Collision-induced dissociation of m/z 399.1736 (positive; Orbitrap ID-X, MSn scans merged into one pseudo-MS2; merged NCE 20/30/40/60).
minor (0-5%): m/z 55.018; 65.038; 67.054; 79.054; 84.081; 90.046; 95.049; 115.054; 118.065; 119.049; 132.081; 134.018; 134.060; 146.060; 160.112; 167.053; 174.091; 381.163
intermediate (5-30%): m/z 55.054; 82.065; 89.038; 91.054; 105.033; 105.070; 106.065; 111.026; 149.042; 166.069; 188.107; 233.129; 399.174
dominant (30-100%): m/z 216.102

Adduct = [M+H]+
Neutral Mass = 398.1664
Formula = C22H26N2O3S
Precursor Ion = C22H27N2O3S+
Fragments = 233.129 C13H17N2O2+; 216.102 C13H14NO2+; 188.107 C12H14NO+; 166.069 C9H12NS+; 149.042 C9H9S+; 111.026 C6H7S+; 91.054 C7H7+; 89.038 C7H5+
Diagnostic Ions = 105.033 = benzoyl; 91.054 = benzyl/tropylium
Smiles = CC1(CNC(=O)c2ccc(CN3CCCCC3=O)cc2)OCCc2sccc21
